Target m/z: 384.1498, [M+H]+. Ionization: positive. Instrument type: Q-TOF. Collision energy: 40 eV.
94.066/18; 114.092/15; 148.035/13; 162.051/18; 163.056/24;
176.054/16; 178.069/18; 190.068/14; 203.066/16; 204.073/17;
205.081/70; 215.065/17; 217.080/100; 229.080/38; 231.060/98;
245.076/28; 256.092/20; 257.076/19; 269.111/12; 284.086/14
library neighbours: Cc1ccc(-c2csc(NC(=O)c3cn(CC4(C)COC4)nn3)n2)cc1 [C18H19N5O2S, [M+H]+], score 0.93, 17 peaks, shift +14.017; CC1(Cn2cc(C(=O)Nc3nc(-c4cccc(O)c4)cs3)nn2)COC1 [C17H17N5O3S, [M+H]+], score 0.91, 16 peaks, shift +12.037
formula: C19H21N5O2S
rdbe: 12
smiles: Cc1ccc(-c2csc(NC(=O)c3cn(CC4(C)COC4)nn3)n2)cc1C
name: N-[4-(3,4-dimethylphenyl)-1,3-thiazol-2-yl]-1-[(3-methyloxetan-3-yl)methyl]-1H-1,2,3-triazole-4-carboxamide
